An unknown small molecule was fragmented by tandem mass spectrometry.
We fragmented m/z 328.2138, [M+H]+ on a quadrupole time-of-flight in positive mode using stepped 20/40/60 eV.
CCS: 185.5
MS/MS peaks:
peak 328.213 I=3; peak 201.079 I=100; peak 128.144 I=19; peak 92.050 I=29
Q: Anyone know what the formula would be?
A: C18H25N5O
Q: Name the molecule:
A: 3-(2-methylpropyl)-N-{1-[(pyridin-2-yl)methyl]-1H-pyrazol-5-yl}pyrrolidine-1-carboxamide
Q: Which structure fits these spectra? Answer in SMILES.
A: CC(C)CC1CCN(C(=O)Nc2ccnn2Cc2ccccn2)C1
